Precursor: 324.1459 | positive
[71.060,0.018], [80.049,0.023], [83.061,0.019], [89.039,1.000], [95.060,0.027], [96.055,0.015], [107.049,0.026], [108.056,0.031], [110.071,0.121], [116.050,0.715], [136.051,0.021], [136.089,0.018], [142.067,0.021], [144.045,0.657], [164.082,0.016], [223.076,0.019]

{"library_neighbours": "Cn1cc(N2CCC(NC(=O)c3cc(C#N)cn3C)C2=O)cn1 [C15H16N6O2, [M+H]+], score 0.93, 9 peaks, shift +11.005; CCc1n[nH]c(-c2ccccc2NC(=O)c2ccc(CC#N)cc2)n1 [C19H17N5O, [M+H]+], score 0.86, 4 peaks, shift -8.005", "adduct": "[M+H]+", "neutral_mass": "323.1382", "formula": "C17H17N5O2", "smiles": "N(C(=O)c1cc2ccccc2[nH]1)C1CCN(c2cnn(C)c2)C1=O", "name": "N-[1-(1-methyl-1H-pyrazol-4-yl)-2-oxopyrrolidin-3-yl]-1H-indole-2-carboxamide", "instrument": "Bruker timsTOF Pro 2", "collision_energy": "60 eV", "ccs": "274.3"}
